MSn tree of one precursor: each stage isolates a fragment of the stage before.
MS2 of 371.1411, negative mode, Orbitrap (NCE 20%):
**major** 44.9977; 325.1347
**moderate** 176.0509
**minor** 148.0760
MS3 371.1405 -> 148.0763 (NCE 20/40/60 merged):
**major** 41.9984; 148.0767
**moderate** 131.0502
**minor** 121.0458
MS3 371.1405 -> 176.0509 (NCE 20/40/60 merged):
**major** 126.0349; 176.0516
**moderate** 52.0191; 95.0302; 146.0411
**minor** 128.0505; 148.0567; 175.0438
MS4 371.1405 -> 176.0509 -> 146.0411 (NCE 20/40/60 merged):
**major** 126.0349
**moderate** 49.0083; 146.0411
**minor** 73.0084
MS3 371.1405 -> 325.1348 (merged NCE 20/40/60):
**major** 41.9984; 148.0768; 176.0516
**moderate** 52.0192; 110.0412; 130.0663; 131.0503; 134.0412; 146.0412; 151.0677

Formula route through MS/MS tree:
C20H20FN2O4- -(C11H10FNO3)-> C9H10NO-
C20H20FN2O4- -(CH2O2)-> C19H18FN2O2-
- Precursor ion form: [M+HCOO]-
- What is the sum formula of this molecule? C19H19FN2O2
- Top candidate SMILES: c1(CCC(=O)NC2CC(=O)N(c3ccc(F)cc3)C2)ccccc1
